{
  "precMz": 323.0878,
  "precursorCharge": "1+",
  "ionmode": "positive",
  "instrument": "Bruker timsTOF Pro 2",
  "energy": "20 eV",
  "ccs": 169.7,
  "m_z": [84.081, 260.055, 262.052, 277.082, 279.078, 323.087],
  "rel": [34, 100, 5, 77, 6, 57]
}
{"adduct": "[M+H]+", "neutral_mass": "322.0799", "formula": "C12H16F2N2O4S", "fragments": "277.082 C11H15F2N2O2S+; 260.055 C11H12F2NO2S+; 84.081 C5H10N+", "name": "(2S)-6-amino-2-(2,3-difluorobenzenesulfonamido)hexanoic acid", "smiles": "NCCCCC(NS(=O)(=O)c1cccc(F)c1F)C(=O)O"}
